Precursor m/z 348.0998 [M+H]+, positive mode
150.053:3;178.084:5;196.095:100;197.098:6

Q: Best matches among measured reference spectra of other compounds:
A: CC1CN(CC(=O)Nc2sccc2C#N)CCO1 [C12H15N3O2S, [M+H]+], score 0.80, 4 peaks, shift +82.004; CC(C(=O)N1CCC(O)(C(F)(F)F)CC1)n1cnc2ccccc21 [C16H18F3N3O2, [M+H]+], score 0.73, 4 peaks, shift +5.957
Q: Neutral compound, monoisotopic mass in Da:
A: 347.0915
Q: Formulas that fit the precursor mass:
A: C17H18NO5P (+0.8 ppm), C11H18ClN7O2S (-1.7 ppm), C14H16F3N3O2S (+2.9 ppm), C16H17N3O4S (-4.2 ppm), C9H19F2N5O3S2 (+8.0 ppm); 91 CHNOPSFCl formulas within 10 ppm
Q: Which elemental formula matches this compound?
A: C14H16F3N3O2S
Q: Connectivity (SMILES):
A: CC(c1nc(-c2cccs2)no1)N1CCCC(O)(C(F)(F)F)C1
Q: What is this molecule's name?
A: 1-{1-[3-(thiophen-2-yl)-1,2,4-oxadiazol-5-yl]ethyl}-3-(trifluoromethyl)piperidin-3-ol
Q: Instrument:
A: Bruker timsTOF Pro 2
Q: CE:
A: 20/40/60 eV combined
Q: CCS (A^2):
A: 174.4
